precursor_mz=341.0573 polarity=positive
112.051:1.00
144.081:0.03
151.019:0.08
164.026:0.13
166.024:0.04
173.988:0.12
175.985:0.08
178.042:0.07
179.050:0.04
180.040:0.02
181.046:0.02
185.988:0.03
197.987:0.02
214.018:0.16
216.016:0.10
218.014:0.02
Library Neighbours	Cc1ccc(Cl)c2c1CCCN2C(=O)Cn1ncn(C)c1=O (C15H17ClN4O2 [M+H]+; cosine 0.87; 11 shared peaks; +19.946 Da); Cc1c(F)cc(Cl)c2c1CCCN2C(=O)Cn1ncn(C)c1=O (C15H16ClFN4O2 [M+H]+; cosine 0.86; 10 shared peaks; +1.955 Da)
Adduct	[M+H]+
Neutral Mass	340.0494
Candidate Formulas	C11H15Cl2FN4O3 (-1.5 ppm), C14H14Cl2N4O2 (+1.9 ppm), C20H8F4O (-3.2 ppm), C11H11F3N2O7 (-5.3 ppm), C17H10ClFN4O (-7.9 ppm); 130 CHNOPSFCl formulas within 10 ppm
Formula	C14H14Cl2N4O2
Fragments	214.018 C10H10Cl2N+; 178.042 C10H9ClN+; 173.988 C7H6Cl2N+; 164.026 C9H7ClN+; 112.051 C4H6N3O+
Smiles	Cn1cnn(CC(=O)N2CCCc3ccc(Cl)c(Cl)c32)c1=O
Instrument	Bruker timsTOF Pro 2
Collision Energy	60 eV
Ccs	170.8
